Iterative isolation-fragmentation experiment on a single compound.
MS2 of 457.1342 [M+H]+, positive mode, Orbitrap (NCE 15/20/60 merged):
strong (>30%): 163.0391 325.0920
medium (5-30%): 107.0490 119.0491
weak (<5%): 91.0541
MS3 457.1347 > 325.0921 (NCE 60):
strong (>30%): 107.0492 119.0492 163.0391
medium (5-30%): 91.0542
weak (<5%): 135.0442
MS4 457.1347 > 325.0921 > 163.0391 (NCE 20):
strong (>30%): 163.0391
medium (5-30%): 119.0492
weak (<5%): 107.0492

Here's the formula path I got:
C20H25O12+ -(C5H8O4)-> C15H17O8+ -(C6H10O5)-> C9H7O3+
Formula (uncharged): C20H24O12. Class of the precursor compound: Coumarin glycosides. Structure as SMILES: O=c1ccc2ccc(OC3OC(COC4OCC(O)C(O)C4O)C(O)C(O)C3O)cc2o1.
